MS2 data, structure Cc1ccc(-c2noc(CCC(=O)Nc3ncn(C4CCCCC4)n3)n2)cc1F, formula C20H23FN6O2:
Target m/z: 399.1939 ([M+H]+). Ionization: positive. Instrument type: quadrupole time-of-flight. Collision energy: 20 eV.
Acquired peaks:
strong (>30%): 233.073 [C12H10FN2O2+] 399.195 [C20H24FN6O2+]
medium (5-30%): 167.057 167.130 205.078 [C11H10FN2O+] 317.116 [C14H14FN6O2+]
weak (<5%): 249.135
Collision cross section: 195.8
